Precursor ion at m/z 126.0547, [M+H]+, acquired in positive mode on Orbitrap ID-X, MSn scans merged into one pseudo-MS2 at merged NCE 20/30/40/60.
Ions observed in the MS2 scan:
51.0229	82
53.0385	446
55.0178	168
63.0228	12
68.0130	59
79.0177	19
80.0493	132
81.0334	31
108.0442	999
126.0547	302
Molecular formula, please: C6H7NO2
What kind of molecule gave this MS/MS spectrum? Hydroxypyridines
What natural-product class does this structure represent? Alkaloids > Nicotinic acid alkaloids > Pyridine alkaloids
Structure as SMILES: OCc1ccc(O)cn1
Name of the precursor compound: 6-(hydroxymethyl)pyridin-3-ol
